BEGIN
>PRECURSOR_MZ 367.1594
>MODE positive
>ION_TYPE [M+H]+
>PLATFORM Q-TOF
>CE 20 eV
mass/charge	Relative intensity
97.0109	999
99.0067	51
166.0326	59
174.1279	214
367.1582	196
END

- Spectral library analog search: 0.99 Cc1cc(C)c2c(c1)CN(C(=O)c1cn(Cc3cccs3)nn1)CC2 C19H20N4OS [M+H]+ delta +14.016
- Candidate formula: C20H22N4OS
- Which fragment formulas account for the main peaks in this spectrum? 174.1279 C12H16N+, 97.0109 C5H5S+
- 2D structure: n1nc(C(=O)N2CCc3c(cccc3C(C)C)C2)cn1Cc1cccs1
